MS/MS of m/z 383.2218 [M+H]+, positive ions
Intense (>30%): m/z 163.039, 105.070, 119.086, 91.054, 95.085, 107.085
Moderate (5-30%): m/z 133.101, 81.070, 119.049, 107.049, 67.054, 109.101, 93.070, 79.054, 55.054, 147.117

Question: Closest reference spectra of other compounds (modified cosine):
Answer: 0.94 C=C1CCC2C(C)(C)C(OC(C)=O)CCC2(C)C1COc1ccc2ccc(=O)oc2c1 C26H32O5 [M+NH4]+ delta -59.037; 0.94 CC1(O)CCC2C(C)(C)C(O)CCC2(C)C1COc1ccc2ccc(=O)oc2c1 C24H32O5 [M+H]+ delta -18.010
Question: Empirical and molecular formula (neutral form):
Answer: C24H30O4
Question: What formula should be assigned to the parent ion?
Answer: C24H31O4+
Question: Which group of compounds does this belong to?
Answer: Coumarins and derivatives
Question: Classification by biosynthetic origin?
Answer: Shikimates and Phenylpropanoids > Coumarins > Simple coumarins
Question: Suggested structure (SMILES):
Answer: C=C1CCC2C(C)(C)C(O)CCC2(C)C1COc1ccc2ccc(=O)oc2c1
Question: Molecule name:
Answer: Gummosin
Question: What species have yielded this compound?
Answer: Ferula assa-foetida, Ferula kokanica, Ferula sinaica, Ferula persica and 20 more
Question: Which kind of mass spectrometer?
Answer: Orbitrap ID-X
Question: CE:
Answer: 60% (normalized)
